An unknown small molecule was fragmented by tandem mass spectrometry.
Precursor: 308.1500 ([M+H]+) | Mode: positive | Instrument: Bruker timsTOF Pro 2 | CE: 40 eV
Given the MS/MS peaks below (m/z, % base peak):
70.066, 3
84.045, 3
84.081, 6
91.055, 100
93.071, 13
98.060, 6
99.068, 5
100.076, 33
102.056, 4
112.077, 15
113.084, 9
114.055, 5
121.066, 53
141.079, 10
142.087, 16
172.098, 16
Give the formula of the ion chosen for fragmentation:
C16H22NO5+
Label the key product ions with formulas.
172.098 C8H14NO3+, 142.087 C7H12NO2+, 141.079 C7H11NO2+, 121.066 C8H9O+, 112.077 C6H10NO+, 100.076 C5H10NO+, 93.071 C7H9+, 91.055 C7H7+
Can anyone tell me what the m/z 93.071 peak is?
C7H9+
Any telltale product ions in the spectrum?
100.076 = methylene-morpholinium
Elemental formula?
C16H21NO5
Groups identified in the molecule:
ester; amide; methoxy; benzene ring; morpholine
In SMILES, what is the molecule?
C(Oc1ccccc1C)C(=O)N1CC(C)OC(C(=O)OC)C1
